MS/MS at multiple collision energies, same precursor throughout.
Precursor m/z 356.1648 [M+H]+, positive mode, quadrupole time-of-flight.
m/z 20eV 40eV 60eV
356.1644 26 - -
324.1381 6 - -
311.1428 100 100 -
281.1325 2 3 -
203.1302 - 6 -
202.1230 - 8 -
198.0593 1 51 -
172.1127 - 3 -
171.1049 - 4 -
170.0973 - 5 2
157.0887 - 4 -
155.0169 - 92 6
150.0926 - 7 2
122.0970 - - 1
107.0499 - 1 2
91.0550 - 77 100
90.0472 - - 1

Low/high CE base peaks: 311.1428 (C15H23N2O3S+) / 91.0550 (C7H7+).
formula	C16H25N3O4S
smiles	COCC1(C(N)=O)CCCN1Cc1cccc(S(=O)(=O)N(C)C)c1
name	1-{[3-(dimethylsulfamoyl)phenyl]methyl}-2-(methoxymethyl)pyrrolidine-2-carboxamide
